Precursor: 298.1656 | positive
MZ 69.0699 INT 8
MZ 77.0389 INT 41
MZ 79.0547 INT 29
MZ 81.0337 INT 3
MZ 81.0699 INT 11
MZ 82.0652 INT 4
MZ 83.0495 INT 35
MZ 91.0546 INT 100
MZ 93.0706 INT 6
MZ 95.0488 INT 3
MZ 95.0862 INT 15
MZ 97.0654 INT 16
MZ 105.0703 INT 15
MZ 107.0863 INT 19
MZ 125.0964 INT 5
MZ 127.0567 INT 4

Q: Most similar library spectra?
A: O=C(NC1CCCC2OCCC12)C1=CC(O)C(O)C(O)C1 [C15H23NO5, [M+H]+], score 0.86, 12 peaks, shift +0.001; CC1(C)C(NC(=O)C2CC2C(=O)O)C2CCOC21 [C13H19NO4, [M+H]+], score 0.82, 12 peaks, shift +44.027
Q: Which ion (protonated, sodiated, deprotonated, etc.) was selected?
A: [M+H]+
Q: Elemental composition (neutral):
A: C15H23NO5
Q: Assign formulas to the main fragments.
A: 107.0863 C8H11+, 91.0546 C7H7+, 83.0495 C5H7O+, 79.0547 C6H7+, 77.0389 C6H5+
Q: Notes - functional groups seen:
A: amide, alcohol
Q: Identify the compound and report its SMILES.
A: CC1(C)C(NC(=O)C2=CC(O)C(O)C(O)C2)C2CCOC21
Q: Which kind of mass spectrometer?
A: Bruker timsTOF Pro 2
Q: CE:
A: 60 eV
Q: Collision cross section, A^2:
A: 175.2
